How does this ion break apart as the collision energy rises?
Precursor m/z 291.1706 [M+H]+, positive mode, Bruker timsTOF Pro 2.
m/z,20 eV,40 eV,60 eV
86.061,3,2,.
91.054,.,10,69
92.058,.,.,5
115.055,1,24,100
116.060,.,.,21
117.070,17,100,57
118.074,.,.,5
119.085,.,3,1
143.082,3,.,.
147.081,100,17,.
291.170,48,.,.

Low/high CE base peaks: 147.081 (C10H11O+) / 115.055 (C9H7+).
- Peak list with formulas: 147.081 C10H11O+; 117.070 C9H9+; 115.055 C9H7+; 91.054 C7H7+
- Write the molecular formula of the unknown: C16H22N2O3
- Write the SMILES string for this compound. CNC(=O)C1CN(Cc2cccc3c2CCOC3)CCO1
- Proposed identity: 4-[(3,4-dihydro-1H-2-benzopyran-5-yl)methyl]-N-methylmorpholine-2-carboxamide
